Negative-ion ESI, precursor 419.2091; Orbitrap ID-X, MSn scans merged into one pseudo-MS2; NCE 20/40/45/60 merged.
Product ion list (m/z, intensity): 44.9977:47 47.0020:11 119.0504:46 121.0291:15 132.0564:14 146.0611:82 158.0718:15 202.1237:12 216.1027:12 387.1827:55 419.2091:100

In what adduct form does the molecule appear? [M-H]-
What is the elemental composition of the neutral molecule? C24H28N4O3
Peak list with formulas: 387.1827 C23H23N4O2-, 146.0611 C9H8NO-, 119.0504 C8H7O-
Which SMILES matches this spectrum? COCCn1c(NC(=O)C2(C)CCCN(C(=O)c3ccccc3)C2)nc2ccccc21
